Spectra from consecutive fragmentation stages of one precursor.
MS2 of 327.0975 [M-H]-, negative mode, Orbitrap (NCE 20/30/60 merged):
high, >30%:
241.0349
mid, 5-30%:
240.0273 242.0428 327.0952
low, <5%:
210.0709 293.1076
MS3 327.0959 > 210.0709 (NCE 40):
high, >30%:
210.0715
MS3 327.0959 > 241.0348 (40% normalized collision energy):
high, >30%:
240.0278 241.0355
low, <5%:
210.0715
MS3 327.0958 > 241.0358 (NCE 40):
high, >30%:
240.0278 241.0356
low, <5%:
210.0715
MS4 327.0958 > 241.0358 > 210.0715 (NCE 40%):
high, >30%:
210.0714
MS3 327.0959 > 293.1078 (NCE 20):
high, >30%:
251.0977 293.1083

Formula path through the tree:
C18H16FN2OS- -(C4H7NOS)-> C14H9FN-
C18H16FN2OS- -(C4H8NO)-> C14H8FNS-
C18H16FN2OS- -(H2S)-> C18H14FN2O-
1. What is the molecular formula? C18H17FN2OS
2. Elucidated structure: CC(=O)NCCSc1c(-c2ccc(F)cc2)[nH]c2ccccc12
3. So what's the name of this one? N-[2-[[2-(4-fluorophenyl)-1H-indol-3-yl]sulfanyl]ethyl]acetamide
